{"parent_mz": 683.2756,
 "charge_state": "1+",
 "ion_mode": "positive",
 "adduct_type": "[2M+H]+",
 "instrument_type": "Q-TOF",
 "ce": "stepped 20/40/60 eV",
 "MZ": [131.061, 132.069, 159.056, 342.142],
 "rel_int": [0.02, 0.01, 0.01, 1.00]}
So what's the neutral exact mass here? 341.1340. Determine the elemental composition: C19H17F2N3O. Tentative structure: O=C(Cc1c[nH]c2ncccc12)N(Cc1c(F)cccc1F)C1CC1.
